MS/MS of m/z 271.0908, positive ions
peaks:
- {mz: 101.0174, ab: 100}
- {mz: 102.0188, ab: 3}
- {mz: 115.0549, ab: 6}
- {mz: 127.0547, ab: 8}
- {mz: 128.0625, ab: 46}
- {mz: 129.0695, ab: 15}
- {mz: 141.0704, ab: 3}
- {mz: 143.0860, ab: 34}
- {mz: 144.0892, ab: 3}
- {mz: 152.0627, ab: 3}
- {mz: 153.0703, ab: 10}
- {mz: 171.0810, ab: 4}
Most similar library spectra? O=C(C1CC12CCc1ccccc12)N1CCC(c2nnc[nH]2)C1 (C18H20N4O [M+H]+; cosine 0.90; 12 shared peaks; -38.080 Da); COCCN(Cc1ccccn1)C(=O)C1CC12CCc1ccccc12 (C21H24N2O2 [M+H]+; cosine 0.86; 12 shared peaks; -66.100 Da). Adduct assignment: [M+H]+. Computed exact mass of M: 270.0827. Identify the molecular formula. C15H14N2OS. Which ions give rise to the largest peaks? 143.0860 C11H11+, 128.0625 C10H8+, 101.0174 C3H5N2S+. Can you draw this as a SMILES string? s1ccnc1NC(=O)C1CC12CCc1ccccc12. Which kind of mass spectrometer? Bruker timsTOF Pro 2. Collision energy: 40 eV.
